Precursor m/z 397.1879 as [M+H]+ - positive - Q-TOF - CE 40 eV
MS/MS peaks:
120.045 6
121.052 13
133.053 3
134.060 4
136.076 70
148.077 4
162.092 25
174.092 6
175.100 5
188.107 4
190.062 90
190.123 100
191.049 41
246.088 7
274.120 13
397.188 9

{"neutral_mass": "396.1798", "precursor_ion": "C21H25N4O4+", "fragments": "274.120 C14H16N3O3+, 190.123 C12H16NO+, 190.062 C9H8N3O2+, 162.092 C10H12NO+, 136.076 C8H10NO+", "formula": "C21H24N4O4", "rdbe": "12", "groups": "amide; methoxy; aniline nitrogen; benzene ring; piperidine; furan; pyrimidine", "smiles": "COc1ccccc1N1CCC(NC(=O)c2c(C)oc3ncn(C)c(=O)c23)CC1"}
